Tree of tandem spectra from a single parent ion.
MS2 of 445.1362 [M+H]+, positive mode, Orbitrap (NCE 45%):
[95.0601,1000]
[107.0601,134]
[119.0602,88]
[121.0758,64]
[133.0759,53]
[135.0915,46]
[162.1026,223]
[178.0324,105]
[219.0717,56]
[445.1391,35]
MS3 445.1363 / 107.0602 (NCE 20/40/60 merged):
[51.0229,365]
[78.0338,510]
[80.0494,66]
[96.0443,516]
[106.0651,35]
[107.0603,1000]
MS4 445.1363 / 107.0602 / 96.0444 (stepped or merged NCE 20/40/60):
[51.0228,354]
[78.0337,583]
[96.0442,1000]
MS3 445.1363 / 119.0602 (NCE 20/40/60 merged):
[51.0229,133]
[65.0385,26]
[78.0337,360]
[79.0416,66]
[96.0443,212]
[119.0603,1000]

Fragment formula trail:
C21H25N4O3S2+, minus C15H18N2O3S2 gives C6H7N2+
C21H25N4O3S2+, minus C14H18N2O3S2 gives C7H7N2+
{"formula": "C21H24N4O3S2", "smiles": "O=S(=O)(c1ccc(-c2cnc(C3CCCC3)o2)s1)N1CCN(c2ccccn2)CC1", "name": "1-{[5-(2-CYCLOPENTYL-1,3-OXAZOL-5-YL)THIOPHEN-2-YL]SULFONYL}-4-(PYRIDIN-2-YL)PIPERAZINE"}
